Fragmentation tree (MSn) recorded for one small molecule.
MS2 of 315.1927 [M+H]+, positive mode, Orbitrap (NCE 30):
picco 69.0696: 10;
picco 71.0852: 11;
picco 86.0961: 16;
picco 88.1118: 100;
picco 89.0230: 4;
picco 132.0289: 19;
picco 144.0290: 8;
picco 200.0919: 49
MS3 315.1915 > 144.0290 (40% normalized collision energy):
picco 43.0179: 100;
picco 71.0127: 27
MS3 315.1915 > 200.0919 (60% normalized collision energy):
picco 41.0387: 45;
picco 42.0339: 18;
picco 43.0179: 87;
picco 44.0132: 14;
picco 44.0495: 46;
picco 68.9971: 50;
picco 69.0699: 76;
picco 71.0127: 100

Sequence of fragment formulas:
C15H27N2O5+ -(C10H21NO)-> C5H6NO4+
C15H27N2O5+ -(C6H13NO)-> C9H14NO4+
Question: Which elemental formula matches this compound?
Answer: C15H26N2O5
Question: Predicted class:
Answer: Amino acids, peptides, and analogues
Question: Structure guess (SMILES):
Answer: CC(C)CCNC(=O)C(CC(C)C)NC(=O)C1OC1C(=O)O
Question: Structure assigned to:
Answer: e-64c
